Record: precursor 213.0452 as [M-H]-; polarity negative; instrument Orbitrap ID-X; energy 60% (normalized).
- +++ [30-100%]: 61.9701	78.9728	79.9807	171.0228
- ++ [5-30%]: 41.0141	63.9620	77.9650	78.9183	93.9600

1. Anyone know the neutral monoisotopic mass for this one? 214.0524
2. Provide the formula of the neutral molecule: C7H10N4O2S
3. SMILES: NC(N)=NS(=O)(=O)c1ccc(N)cc1
4. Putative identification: sulfaguanidine
